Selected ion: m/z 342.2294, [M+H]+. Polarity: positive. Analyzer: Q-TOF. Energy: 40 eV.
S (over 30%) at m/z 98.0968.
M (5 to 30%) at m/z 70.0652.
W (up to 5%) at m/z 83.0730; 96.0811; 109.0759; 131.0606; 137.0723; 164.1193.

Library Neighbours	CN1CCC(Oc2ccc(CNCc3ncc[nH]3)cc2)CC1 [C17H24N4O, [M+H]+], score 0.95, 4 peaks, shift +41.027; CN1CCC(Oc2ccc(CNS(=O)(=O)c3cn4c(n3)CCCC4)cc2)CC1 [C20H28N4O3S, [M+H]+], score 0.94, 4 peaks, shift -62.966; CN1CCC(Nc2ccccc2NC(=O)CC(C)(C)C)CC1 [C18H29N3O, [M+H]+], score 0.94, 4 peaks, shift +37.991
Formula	C19H27N5O
Fragments	98.0968 C6H12N+; 96.0811 C6H10N+; 70.0652 C4H8N+
Smiles	c1(NC2CCN(C)CC2)ccccc1NC(=O)Cn1nc(C)cc1C
